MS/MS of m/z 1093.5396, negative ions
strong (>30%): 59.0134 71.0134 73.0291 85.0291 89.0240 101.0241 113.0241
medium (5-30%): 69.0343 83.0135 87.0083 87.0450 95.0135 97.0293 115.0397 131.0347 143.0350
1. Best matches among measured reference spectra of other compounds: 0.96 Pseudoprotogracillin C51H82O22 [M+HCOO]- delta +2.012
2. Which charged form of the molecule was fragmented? [M+HCOO]-
3. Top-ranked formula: C51H84O22
4. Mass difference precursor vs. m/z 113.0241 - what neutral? C47H80O21
5. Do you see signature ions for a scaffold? 113.0241 = hexuronic-acid or hexose ring fragment, 59.0134 = acetate or sugar cross-ring ion
6. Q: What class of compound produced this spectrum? Steroidal glycosides
7. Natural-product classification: Terpenoids; Steroids; Furostane steroids
8. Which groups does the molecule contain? alcohol; glycoside; steroid-type tetracycle
9. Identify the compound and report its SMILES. CC(CCC1(O)OC2CC3C4CC=C5CC(OC6OC(CO)C(OC7OC(C)C(O)C(O)C7O)C(O)C6OC6OC(C)C(O)C(O)C6O)CCC5(C)C4CCC3(C)C2C1C)COC1OC(CO)C(O)C(O)C1O
10. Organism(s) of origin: Tribulus terrestris, Trigonella foenum-graecum and others
11. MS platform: Orbitrap ID-X
12. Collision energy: stepped or merged NCE 15/20/60
